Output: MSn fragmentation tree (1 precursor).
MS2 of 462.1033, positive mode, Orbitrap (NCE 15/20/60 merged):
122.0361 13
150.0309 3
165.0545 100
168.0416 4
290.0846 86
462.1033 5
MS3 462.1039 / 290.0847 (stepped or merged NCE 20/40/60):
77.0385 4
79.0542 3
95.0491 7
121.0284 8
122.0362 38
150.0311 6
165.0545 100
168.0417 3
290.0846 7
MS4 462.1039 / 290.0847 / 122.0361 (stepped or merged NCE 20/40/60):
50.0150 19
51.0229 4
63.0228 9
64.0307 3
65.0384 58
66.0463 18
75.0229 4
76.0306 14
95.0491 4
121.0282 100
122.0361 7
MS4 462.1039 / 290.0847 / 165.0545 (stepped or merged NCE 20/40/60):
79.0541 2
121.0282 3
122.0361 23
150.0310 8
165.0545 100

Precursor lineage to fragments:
C22H24NO6S2+, minus C7H8O3S gives C15H16NO3S+, minus C8H10NOS gives C7H6O2+
C22H24NO6S2+, minus C7H8O3S gives C15H16NO3S+, minus C6H7NS gives C9H9O3+
1. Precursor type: [M+H]+
2. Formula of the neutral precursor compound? C22H23NO6S2
3. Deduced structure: COc1ccc(S(=O)(=O)C(CNC(=O)c2cccc(OC)c2OC)c2cccs2)cc1
